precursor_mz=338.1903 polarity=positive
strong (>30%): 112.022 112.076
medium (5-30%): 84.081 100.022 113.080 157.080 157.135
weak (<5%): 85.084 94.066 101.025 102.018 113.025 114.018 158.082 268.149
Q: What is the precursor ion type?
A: [M+H]+
Q: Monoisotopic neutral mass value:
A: 337.1824
Q: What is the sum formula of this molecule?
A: C17H27N3O2S
Q: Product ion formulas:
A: 157.135 C8H17N2O+, 157.080 C7H13N2S+, 112.076 C6H10NO+, 112.022 C5H6NS+, 100.022 C4H6NS+, 84.081 C5H10N+
Q: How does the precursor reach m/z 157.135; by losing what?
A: C9H11NOS
Q: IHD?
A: 6
Q: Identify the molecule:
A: N-ethyl-1-(2-methylpropanoyl)-N-[2-(1,3-thiazol-2-yl)ethyl]piperidine-4-carboxamide
Q: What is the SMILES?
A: CCN(CCc1nccs1)C(=O)C1CCN(C(=O)C(C)C)CC1
Q: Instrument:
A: Bruker timsTOF Pro 2
Q: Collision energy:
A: 40 eV
Q: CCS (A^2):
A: 172.2
